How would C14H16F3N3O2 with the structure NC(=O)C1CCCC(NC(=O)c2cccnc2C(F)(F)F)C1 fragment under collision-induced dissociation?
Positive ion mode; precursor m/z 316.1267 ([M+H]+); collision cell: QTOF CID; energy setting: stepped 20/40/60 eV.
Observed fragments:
strong (>30%): 174.0172 [C7H3F3NO+] 146.0222 [C6H3F3N+]
medium (5-30%): 299.1006 [C14H14F3N2O2+] 96.0250
Collision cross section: 164.4
